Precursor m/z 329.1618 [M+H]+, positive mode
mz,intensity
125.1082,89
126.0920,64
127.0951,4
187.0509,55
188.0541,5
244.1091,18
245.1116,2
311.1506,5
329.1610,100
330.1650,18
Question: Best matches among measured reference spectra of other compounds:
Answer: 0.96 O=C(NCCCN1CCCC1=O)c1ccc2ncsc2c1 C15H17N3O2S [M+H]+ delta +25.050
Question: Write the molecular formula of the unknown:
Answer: C17H20N4O3
Question: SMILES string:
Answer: Cc1nc2cc(C(=O)NC(C)CN3CCCC3=O)ccc2c(=O)[nH]1
Question: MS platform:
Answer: Bruker timsTOF Pro 2
Question: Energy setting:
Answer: 20 eV
Question: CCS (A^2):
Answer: 182.4
